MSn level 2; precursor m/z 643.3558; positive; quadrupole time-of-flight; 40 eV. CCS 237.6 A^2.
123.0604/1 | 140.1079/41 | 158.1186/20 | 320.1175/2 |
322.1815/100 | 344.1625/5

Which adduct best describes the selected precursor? [2M+H]+. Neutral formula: C18H24FNO3. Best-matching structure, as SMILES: CC(CC(=O)N1CCCCC1CCC(=O)O)c1cccc(F)c1. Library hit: 3-{1-[3-(3-fluorophenyl)butanoyl]piperidin-2-yl}propanoic acid.
